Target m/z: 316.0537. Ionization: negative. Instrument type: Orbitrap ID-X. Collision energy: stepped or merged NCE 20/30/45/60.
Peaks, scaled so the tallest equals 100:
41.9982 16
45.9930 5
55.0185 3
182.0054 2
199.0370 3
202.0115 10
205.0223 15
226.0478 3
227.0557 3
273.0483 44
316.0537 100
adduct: [M-H]-
formula: C12H10F3N3O4
fragments: 273.0483 C11H8F3N2O3-; 227.0557 C11H8F3NO-; 226.0478 C11H7F3NO-; 45.9930 NO2-; 41.9982 CNO-
diagnostic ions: 41.9982 = cyanate
class: Azolidines / Imidazolidines
smiles: CC1(C)NC(=O)N(c2ccc([N+](=O)[O-])c(C(F)(F)F)c2)C1=O
name: nilutamide
